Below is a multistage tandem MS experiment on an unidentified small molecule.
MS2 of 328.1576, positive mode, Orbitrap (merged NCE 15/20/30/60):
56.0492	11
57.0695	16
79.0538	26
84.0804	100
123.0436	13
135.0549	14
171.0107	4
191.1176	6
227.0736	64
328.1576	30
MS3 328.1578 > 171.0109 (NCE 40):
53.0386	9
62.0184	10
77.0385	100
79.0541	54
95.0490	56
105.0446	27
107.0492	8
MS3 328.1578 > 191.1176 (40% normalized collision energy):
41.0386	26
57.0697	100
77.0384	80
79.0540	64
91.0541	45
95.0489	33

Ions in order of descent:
C16H26NO4S+ -(C9H19NO)-> C7H7O3S+
{"adduct": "[M+H]+", "formula": "C16H25NO4S", "smiles": "CCCCOc1ccc(S(=O)(=O)NCC2CCCO2)cc1C"}
